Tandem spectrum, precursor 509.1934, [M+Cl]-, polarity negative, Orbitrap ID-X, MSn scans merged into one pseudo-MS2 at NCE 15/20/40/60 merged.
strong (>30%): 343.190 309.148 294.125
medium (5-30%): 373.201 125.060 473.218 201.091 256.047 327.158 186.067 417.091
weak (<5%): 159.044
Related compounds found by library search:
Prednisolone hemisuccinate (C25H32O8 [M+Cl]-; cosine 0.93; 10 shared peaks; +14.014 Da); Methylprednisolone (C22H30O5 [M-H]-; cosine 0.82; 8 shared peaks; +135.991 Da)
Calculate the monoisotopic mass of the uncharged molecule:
474.2254
Give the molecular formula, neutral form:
C26H34O8
Fragment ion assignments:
473.218 C26H33O8-, 373.201 C22H29O5-, 294.125 C19H18O3-, 201.091 C13H13O2-, 125.060 C7H9O2-
Losses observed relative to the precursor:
ClH (hydrogen chloride) to 473.218
Class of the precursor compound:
Pregnane steroids
Give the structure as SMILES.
CC1CC2C(C(O)CC3(C)C2CCC3(O)C(=O)COC(=O)CCC(=O)O)C2(C)C=CC(=O)C=C12
Substance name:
Methylprednisolone hemisuccinate
